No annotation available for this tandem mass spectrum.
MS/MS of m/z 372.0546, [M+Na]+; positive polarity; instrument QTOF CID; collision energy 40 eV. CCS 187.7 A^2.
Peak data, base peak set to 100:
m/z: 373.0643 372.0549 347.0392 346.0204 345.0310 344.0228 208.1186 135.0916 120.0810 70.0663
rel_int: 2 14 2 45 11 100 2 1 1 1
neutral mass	349.0652
precursor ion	C16H16ClN3NaO2S+
fragments	345.0310 C14H13ClN3NaO2S+, 344.0228 C14H12ClN3NaO2S+
neutral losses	C2H4 (ethylene) to 344.0228
formula	C16H16ClN3O2S
rdbe	10
groups	amide; benzene ring; thiazole; aryl chloride
smiles	NC(=O)Cc1csc(NC(=O)C2(c3ccc(Cl)cc3)CCC2)n1
